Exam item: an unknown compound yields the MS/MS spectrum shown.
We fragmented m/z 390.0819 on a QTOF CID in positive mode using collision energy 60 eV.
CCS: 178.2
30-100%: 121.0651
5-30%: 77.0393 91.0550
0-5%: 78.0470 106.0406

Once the [M+H]+ adduct is accounted for, M = 390.0819 - 1.0073 = 389.0746 Da.
Allowing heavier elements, C18H20BrN3O2 fits at +1.9 ppm (RDBE 10).
Fragment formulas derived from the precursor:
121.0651 C8H9O+, loss of C10H12BrN3O; methoxybenzyl
91.0550 C7H7+, loss of C11H14BrN3O2; benzyl/tropylium
78.0470 C6H6+, loss of C12H15BrN3O2
77.0393 C6H5+, loss of C12H16BrN3O2; phenyl
Substructure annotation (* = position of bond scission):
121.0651 *Cc1ccc(OC)cc1
91.0550 *Cc1ccc(*)cc1
78.0470 *c1ccc(*)cc1
77.0393 *c1ccc(*)cc1
What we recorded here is N-(5-bromopyridin-2-yl)-2-{cyclopropyl[(4-methoxyphenyl)methyl]amino}acetamide, with formula C18H20BrN3O2 and SMILES COc1ccc(CN(CC(=O)Nc2ccc(Br)cn2)C2CC2)cc1.
